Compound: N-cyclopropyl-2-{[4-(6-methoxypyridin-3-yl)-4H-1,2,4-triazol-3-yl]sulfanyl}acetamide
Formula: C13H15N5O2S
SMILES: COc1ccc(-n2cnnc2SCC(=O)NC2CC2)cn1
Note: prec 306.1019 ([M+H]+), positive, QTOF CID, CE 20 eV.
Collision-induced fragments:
167.028 (2), 221.050 (6), 249.045 (100), 251.042 (7), 288.091 (2), 306.102 (13)
CCS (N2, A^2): 171.9
